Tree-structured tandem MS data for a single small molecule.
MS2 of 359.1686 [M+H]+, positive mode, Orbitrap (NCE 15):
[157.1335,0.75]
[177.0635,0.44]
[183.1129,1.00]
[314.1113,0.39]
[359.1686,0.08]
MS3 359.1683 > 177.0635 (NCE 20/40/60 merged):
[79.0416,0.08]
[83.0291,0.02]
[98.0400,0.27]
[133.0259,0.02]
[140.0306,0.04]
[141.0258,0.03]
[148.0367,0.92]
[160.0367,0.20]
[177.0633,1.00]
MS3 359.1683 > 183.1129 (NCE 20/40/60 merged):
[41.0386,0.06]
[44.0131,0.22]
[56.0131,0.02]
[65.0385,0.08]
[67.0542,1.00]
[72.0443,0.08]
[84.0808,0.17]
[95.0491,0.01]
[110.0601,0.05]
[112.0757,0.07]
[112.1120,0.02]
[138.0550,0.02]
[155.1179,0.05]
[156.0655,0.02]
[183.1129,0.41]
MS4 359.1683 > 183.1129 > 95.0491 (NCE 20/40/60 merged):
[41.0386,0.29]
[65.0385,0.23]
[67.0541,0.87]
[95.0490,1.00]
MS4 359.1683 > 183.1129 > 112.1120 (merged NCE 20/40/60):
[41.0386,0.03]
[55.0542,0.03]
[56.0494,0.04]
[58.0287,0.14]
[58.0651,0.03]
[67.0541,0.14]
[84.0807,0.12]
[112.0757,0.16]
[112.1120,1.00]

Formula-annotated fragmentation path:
C16H22F3N4O2+ -(C9H14N2O2)-> C7H8F3N2+
C16H22F3N4O2+ -(C7H7F3N2)-> C9H15N2O2+ -(C3H8N2O)-> C6H7O+
C16H22F3N4O2+ -(C7H7F3N2)-> C9H15N2O2+ -(C2HNO2)-> C7H14N+
formula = C16H21F3N4O2
smiles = CCNC(=O)C1(CNC(=O)NCc2cnccc2C(F)(F)F)CCC1
